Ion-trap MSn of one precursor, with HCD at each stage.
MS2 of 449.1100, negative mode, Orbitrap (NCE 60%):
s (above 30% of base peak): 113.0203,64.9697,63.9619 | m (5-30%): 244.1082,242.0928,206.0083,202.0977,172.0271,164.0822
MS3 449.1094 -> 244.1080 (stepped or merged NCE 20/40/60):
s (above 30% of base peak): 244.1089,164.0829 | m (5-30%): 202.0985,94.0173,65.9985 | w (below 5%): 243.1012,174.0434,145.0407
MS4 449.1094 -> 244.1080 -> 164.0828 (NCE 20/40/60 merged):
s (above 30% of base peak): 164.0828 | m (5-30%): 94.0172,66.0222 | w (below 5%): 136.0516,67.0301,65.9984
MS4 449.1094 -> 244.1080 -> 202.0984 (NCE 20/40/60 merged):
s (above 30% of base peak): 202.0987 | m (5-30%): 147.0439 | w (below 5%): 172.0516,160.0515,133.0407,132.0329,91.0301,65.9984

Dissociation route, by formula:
C20H19F2N4O4S- -(C7H5F2NO2S)-> C13H14N3O2- -(C5H4O)-> C8H10N3O-
C20H19F2N4O4S- -(C7H5F2NO2S)-> C13H14N3O2- -(C2H2O)-> C11H12N3O-
Q: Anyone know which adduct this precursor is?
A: [M-H]-
Q: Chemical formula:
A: C20H20F2N4O4S
Q: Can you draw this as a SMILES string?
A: Cc1oc(-c2[nH]ncc2C(=O)N2CCCC2)cc1S(=O)(=O)NCc1cc(F)ccc1F
Q: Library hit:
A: N-[(2,5-DIFLUOROPHENYL)METHYL]-2-METHYL-5-[4-(PYRROLIDINE-1-CARBONYL)-1H-PYRAZOL-5-YL]FURAN-3-SULFONAMIDE
